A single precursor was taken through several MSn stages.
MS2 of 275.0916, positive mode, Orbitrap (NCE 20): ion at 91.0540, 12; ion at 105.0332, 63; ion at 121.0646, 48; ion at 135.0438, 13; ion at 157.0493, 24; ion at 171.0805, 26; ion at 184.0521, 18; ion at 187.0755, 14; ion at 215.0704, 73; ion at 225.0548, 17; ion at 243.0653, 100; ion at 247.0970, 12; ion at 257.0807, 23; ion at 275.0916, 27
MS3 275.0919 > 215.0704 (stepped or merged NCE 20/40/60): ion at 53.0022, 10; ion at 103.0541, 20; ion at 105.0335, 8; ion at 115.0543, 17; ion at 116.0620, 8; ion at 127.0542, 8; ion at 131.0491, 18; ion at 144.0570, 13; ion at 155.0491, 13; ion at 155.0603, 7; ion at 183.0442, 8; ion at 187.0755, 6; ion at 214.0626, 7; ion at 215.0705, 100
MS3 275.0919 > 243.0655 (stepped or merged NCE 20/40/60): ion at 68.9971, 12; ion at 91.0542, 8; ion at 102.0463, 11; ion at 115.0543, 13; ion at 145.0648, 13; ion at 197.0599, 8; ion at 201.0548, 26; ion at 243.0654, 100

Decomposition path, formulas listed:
C15H15O5+ -(C2H4O2)-> C13H11O3+
C15H15O5+ -(CH4O)-> C14H11O4+
Note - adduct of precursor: [M+H]+
Which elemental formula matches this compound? C15H14O5
Which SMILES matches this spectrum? COC1=CC(=O)OC1=C(OC)C1OC1c1ccccc1
Chemical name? 4-methoxy-5-[methoxy-[(2R,3S)-3-phenyloxiran-2-yl]methylidene]furan-2-one
